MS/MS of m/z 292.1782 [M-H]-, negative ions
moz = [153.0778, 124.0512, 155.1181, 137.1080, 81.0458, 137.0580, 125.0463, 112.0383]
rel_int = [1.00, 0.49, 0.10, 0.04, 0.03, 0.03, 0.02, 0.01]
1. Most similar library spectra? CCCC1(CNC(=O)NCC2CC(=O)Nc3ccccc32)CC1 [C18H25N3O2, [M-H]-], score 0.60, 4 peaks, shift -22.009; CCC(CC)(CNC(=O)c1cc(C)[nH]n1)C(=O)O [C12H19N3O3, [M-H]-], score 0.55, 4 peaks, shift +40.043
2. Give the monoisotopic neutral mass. 293.1852
3. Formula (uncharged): C14H23N5O2
4. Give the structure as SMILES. CC1CCC(NC(=O)NCc2n[nH]c(=O)n2C2CC2)CC1
5. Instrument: Bruker timsTOF Pro 2
6. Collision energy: 40 eV
7. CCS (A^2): 176.9
